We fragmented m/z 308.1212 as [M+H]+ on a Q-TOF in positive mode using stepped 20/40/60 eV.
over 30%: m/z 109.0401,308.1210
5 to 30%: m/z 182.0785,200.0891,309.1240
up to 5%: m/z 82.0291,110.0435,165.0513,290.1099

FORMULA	C15H15F2N3O2
SMILES	Cc1[nH]ncc1C(=O)N1CC(O)CC1c1cc(F)ccc1F
NAME	5-(2,5-difluorophenyl)-1-(5-methyl-1H-pyrazole-4-carbonyl)pyrrolidin-3-ol
